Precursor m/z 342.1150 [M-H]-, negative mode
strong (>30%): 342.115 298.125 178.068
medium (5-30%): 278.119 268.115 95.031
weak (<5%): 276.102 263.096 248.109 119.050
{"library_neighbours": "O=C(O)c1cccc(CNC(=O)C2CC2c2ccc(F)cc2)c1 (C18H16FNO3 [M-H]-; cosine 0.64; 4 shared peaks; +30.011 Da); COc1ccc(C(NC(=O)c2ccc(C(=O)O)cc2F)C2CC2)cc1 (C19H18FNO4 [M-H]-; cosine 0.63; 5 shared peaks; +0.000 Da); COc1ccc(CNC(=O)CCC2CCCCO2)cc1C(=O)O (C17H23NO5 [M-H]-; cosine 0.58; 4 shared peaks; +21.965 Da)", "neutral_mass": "343.1220", "candidate_formulas": "C19H18FNO4 (+0.8 ppm), C11H19F6NO4 (+1.3 ppm), C14H21F4NO2S (-1.9 ppm), C17H23F2NS2 (-5.0 ppm), C17H18ClN5O (+6.7 ppm); 65 CHNOPSFCl formulas within 10 ppm", "formula": "C19H18FNO4", "fragments": "298.125 C18H17FNO2-; 268.115 C17H15FNO-; 178.068 C10H9FNO-; 95.031 C6H4F-", "smiles": "COc1ccc(CN(C(=O)c2ccc(C(=O)O)cc2F)C2CC2)cc1", "instrument": "Bruker timsTOF Pro 2", "collision_energy": "20 eV", "ccs": "188.9"}
